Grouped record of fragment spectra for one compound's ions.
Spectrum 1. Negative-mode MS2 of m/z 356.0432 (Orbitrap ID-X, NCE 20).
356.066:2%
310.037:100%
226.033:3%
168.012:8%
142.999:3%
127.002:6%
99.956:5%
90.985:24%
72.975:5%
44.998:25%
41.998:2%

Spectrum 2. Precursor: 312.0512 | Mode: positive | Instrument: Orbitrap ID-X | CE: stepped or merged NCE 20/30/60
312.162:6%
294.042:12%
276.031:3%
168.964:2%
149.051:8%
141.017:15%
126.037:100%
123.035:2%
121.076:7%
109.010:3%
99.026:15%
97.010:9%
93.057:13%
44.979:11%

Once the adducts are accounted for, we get 311.0450 from 356.0432 as [M+HCOO]-, 311.0439 from 312.0512 as [M+H]+.
Top-ranked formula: C14H14FNO2S2
Annotated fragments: from the [M+HCOO]- precursor, 310.037 C14H13FNO2S2-, 127.002 C6H4FS-, 72.975 C2HOS-
Assigned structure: O=C(CSc1ccc(F)cc1)NCC(O)c1ccsc1
